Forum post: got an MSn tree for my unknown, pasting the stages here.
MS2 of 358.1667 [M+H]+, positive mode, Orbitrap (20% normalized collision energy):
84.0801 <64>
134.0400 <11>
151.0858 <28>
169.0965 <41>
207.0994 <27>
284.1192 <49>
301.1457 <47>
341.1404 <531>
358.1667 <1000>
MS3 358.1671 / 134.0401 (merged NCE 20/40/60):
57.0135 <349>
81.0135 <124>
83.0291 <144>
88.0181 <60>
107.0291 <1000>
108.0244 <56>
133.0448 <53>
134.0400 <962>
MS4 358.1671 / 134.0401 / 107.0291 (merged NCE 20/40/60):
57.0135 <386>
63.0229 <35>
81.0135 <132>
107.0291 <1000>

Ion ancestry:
C18H21FN5O2+, minus C10H16N4O2 gives C8H5FN+, minus CHN gives C7H4F+
{"formula": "C18H20FN5O2", "smiles": "Cn1c(=O)cc(N2CCCC(N)C2)n(Cc2cc(F)ccc2C#N)c1=O", "name": "Trelagliptin"}
